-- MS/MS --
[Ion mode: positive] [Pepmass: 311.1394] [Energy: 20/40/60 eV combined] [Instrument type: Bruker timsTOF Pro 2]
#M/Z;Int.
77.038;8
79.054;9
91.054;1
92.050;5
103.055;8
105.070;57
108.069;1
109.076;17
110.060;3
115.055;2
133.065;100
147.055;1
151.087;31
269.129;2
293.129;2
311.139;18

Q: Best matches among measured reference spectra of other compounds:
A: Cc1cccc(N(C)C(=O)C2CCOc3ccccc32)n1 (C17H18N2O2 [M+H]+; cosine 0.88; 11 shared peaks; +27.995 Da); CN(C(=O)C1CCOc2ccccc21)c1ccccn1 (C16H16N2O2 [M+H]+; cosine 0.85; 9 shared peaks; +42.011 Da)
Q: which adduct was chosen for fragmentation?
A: [M+H]+
Q: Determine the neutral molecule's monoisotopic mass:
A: 310.1317
Q: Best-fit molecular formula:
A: C18H18N2O3
Q: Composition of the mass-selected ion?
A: C18H19N2O3+
Q: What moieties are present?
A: amide, benzene ring
Q: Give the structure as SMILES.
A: O1CCC(C(=O)Nc2cccc(NC(C)=O)c2)c2ccccc21
